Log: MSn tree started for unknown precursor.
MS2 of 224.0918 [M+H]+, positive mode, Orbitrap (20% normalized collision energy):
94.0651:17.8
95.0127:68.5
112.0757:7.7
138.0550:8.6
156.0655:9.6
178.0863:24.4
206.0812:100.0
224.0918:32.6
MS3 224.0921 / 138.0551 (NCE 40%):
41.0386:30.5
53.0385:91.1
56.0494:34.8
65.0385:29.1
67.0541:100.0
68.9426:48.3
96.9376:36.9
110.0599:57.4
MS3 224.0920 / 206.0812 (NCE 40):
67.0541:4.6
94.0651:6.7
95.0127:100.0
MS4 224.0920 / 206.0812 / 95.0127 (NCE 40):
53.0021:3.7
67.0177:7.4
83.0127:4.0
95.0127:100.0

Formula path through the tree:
C11H14NO4+, minus C4H6O2 gives C7H8NO2+
C11H14NO4+, minus H2O gives C11H12NO3+, minus C6H9NO gives C5H3O2+
Which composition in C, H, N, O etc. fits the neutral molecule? C11H13NO4
What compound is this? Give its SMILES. O=C(O)C1CCCN(C(=O)c2ccco2)C1
